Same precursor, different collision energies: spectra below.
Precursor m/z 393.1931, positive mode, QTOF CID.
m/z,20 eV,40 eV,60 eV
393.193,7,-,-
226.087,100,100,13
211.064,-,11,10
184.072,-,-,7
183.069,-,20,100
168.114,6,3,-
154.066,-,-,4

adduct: [M+H]+
formula: C22H24N4O3
smiles: c1cccc(Nc2cccc(OC)c2)c1C(=O)N1CCOC(Cn2cccn2)C1
